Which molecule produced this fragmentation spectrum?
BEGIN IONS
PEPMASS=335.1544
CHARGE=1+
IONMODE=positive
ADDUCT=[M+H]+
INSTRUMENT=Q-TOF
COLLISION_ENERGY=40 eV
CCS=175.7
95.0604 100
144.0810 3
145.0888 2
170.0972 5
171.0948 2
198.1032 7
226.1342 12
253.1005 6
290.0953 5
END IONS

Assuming [M+H]+, what neutral mass results? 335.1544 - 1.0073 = 334.1471 Da.
Taking C16H22N4O2S from the 55 candidates at 10 ppm (+2.3 ppm error, RDBE 8).
Assign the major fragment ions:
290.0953 C14H16N3O2S+, loss of dimethylamine or ethylamine (C2H7N)
253.1005 C12H17N2O2S+, loss of C4H6N2
226.1342 C14H16N3+, loss of C2H7NO2S
198.1032 C12H12N3+, loss of C4H11NO2S
95.0604 C5H7N2+, loss of C11H16N2O2S
Fragments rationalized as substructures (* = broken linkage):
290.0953 *S(=O)(=O)c1ccc2c(c1)N(Cc1nccn1C)CCC2
253.1005 *CN1CCCc2ccc(S(=O)(=O)N(C)C)cc21
226.1342 *c1ccc2c(c1)N(Cc1nccn1C)CCC2
95.0604 *Cc1nccn1C
We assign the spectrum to N,N-dimethyl-1-[(1-methyl-1H-imidazol-2-yl)methyl]-1,2,3,4-tetrahydroquinoline-7-sulfonamide, formula C16H22N4O2S, SMILES c1cc(S(=O)(=O)N(C)C)cc2c1CCCN2Cc1nccn1C.
